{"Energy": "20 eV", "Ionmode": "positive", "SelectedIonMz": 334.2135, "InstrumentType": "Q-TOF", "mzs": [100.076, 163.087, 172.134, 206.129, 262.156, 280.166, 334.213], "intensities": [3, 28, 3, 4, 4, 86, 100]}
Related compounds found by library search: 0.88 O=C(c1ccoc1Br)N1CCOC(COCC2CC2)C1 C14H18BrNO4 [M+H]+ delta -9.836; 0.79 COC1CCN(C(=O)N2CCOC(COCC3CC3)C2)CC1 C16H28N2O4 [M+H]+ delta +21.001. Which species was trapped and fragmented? [M+H]+. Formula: C18H27N3O3. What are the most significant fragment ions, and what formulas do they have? 280.166 C14H22N3O3+; 262.156 C14H20N3O2+; 163.087 C9H11N2O+. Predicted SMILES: O=C(c1n[nH]c2c1CCCCC2)N1CCOC(COCC2CC2)C1. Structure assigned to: 4-{1H,4H,5H,6H,7H,8H-cyclohepta[c]pyrazole-3-carbonyl}-2-[(cyclopropylmethoxy)methyl]morpholine.
